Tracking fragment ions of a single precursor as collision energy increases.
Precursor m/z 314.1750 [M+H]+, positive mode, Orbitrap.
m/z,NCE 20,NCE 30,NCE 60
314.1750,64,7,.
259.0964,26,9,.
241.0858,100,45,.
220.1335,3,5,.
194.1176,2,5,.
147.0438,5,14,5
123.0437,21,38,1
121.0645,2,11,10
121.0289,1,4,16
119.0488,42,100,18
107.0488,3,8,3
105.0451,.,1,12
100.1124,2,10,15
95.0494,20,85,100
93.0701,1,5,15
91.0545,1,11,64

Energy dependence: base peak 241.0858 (C15H13O3+) at low CE -> 95.0494 (C6H7O+) at high CE.
Formula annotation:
C19H23NO3
What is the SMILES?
CCN(CC)C(=O)c1ccccc1OCCOc1ccccc1
